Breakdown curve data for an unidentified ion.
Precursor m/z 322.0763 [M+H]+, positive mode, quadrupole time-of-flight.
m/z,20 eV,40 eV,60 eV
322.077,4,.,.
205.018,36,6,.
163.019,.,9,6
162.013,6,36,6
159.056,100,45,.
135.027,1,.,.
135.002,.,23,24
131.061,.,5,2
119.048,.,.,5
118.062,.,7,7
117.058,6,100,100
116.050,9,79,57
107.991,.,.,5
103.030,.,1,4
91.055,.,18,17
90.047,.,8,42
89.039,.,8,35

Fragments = 162.013 C7H4N3S+, 159.056 C9H7N2O+, 91.055 C7H7+, 90.047 C7H6+, 89.039 C7H5+
Formula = C16H11N5OS
Smiles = Cc1ccccc1-c1nnc(Sc2ccc3nccnc3n2)o1
